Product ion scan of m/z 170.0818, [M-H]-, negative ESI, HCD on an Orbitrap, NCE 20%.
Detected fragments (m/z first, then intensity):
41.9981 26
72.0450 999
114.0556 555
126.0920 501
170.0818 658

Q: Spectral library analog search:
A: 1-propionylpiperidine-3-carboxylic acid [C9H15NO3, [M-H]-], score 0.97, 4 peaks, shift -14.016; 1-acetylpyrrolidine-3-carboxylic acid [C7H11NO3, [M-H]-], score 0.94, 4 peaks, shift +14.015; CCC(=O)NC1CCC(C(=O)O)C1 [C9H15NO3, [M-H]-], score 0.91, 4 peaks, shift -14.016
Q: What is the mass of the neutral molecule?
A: 171.0895
Q: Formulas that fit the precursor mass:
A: C8H13NO3 (-2.7 ppm)
Q: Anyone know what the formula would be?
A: C8H13NO3
Q: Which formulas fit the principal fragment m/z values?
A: 126.0920 C7H12NO-; 114.0556 C5H8NO2-; 72.0450 C3H6NO-
Q: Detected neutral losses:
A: CO2 (carbon dioxide) to 126.0920
Q: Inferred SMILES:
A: CCC(=O)N1CCC(C(=O)O)C1
Q: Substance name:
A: 1-propanoylpyrrolidine-3-carboxylic acid
